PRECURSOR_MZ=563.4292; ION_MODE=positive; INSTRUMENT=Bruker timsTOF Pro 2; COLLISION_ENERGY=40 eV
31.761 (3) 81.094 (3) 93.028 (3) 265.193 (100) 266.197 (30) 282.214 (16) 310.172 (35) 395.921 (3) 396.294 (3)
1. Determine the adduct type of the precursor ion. [2M+H]+
2. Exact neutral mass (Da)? 281.2103
3. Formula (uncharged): C15H27N3O2
